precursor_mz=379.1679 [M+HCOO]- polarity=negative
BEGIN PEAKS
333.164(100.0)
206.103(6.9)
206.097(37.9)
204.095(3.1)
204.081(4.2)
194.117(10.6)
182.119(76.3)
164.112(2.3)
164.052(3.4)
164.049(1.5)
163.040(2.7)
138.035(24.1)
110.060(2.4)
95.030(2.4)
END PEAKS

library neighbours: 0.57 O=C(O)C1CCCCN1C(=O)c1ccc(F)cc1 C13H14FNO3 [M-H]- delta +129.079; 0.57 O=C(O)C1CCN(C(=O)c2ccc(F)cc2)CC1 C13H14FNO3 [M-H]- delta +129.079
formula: C18H23FN2O3
fragments: 333.164 C18H22FN2O3-; 194.117 C11H16NO2-; 182.119 C10H16NO2-
name: 1-(4-fluorobenzoyl)-N-(3-methyloxolan-3-yl)piperidine-3-carboxamide
smiles: CC1(NC(=O)C2CCCN(C(=O)c3ccc(F)cc3)C2)CCOC1
instrument: Bruker timsTOF Pro 2
collision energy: 40 eV
ccs: 188.1
